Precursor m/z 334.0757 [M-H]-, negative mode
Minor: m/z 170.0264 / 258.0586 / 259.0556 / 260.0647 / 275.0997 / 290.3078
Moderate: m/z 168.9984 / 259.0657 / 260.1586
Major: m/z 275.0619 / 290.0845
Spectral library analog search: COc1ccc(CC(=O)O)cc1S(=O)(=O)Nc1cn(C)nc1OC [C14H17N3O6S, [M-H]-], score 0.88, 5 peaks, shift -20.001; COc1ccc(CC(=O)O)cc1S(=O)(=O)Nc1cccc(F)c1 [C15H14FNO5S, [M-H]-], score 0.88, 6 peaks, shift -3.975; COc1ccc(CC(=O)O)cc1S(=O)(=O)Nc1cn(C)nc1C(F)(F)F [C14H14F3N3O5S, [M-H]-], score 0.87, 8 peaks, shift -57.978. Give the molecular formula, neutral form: C16H17NO5S. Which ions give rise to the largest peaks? 290.0845 C15H16NO3S-, 275.0619 C14H13NO3S-, 168.9984 C7H5O3S-. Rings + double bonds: 9. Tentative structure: O=S(=O)(Nc1cccc(C)c1)c1cc(CC(=O)O)ccc1OC. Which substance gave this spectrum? 2-{4-methoxy-3-[(3-methylphenyl)sulfamoyl]phenyl}acetic acid. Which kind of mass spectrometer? Bruker timsTOF Pro 2. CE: 20 eV. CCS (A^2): 179.1.
